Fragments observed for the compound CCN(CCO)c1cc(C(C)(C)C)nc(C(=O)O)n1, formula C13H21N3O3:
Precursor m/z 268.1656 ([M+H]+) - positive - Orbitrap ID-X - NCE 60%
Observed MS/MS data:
164.1180 100 C9H14N3+
208.1443 96 C11H18N3O+
178.1338 90 C10H16N3+
165.1259 57 C9H15N3+
150.1024 57 C8H12N3+
209.1521 47 C11H19N3O+
194.1286 40 C10H16N3O+
224.1756 27 C12H22N3O+
180.1495 18 C10H18N3+
162.1025 16 C9H12N3+
176.1182 16 C10H14N3+
136.0994 16 C8H12N2+
163.1102 14 C9H13N3+
137.0946 13 C7H11N3+
192.1493 13 C11H18N3+
181.1209 11 C9H15N3O+
